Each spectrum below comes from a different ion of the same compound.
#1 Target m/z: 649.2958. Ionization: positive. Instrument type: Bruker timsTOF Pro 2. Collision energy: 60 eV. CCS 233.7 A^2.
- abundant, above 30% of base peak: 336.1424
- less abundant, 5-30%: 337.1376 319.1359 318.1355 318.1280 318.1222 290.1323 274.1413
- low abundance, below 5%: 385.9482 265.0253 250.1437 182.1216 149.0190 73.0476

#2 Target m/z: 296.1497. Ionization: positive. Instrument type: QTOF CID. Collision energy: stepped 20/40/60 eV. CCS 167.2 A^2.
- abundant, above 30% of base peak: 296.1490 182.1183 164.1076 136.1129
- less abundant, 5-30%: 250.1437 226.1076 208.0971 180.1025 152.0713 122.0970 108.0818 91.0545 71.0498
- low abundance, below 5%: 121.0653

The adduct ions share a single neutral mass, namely 313.1533 from 649.2958 as [2M+Na]+; 313.1530 from 296.1497 as [M+H-H2O]+.
Formula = C15H23NO6
Fragments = from the [M+H-H2O]+ precursor, 182.1183 C10H16NO2+, 180.1025 C10H14NO2+, 164.1076 C10H14NO+, 136.1129 C9H14N+, 108.0818 C7H10N+
Smiles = O=C(OC1CCOC1)N1CCCC(O)(C2(C(=O)O)CCC2)C1
Name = 1-{3-hydroxy-1-[(oxolan-3-yloxy)carbonyl]piperidin-3-yl}cyclobutane-1-carboxylic acid
